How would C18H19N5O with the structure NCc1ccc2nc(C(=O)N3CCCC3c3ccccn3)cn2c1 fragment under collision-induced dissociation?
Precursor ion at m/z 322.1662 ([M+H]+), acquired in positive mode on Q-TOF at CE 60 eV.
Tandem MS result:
{65.039, 6} | {78.034, 26} | {80.050, 4} | {92.050, 63} | {102.034, 10} | {105.044, 5} | {117.045, 10} | {117.058, 54} | {119.061, 83} | {129.045, 14} | {131.073, 3} | {132.081, 14} | {145.040, 16} | {146.072, 23} | {147.055, 7} | {157.041, 7} | {158.048, 17} | {174.067, 100}
